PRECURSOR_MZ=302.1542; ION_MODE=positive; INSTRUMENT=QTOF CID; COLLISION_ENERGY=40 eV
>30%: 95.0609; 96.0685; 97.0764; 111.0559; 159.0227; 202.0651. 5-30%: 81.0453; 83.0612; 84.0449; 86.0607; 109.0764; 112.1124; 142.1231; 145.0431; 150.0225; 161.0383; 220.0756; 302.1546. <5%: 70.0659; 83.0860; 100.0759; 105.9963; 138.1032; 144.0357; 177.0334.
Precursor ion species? [M+H]+. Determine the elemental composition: C13H23N3O3S. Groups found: sulfonamide, morpholine, pyrazole. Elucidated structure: Cc1cnn(C)c1S(=O)(=O)N1CCOCC1CC(C)C.
